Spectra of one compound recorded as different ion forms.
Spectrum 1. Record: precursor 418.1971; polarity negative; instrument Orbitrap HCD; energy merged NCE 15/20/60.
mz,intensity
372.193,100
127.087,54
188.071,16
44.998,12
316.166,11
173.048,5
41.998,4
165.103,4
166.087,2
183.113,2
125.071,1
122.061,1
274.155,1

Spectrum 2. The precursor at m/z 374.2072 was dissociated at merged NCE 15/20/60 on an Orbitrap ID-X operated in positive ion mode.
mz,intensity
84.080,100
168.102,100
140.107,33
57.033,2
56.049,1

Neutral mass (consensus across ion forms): 373.1989 from 418.1971 as [M+HCOO]-, 373.1999 from 374.2072 as [M+H]+
Elemental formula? C20H27N3O4
Main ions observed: from the [M+H]+ precursor, 168.102 C9H14NO2+, 140.107 C8H14NO+, 84.080 C5H10N+
Best-matching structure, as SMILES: CCC(=O)N1CCCCC1C(=O)NC1CC(=O)N(c2cccc(OC)c2)C1
